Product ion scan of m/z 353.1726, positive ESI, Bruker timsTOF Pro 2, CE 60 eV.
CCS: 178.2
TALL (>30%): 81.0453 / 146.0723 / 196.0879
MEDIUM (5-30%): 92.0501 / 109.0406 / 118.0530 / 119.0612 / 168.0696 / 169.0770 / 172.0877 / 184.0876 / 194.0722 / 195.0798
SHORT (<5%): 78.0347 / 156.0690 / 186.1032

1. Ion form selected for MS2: [M+H]+
2. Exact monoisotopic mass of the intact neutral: 352.1648
3. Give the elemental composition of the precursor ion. C18H21N6O2+
4. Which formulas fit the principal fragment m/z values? 196.0879 C12H10N3+; 194.0722 C12H8N3+; 184.0876 C11H10N3+; 172.0877 C10H10N3+; 169.0770 C11H9N2+; 146.0723 C8H8N3+; 119.0612 C7H7N2+; 81.0453 C4H5N2+
5. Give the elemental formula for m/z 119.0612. C7H7N2+
6. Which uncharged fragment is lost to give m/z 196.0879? C6H11N3O2
7. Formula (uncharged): C18H20N6O2
8. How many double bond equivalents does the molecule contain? 12
9. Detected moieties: amide, methoxy, pyridine, pyrrolidine, imidazole, pyrazole
10. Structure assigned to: 1-[(2S,4R)-4-methoxy-2-[4-(pyridin-3-yl)-1H-imidazol-2-yl]pyrrolidin-1-yl]-2-(1H-pyrazol-5-yl)ethan-1-one
11. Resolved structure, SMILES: COC1CC(c2nc(-c3cccnc3)c[nH]2)N(C(=O)Cc2ccn[nH]2)C1
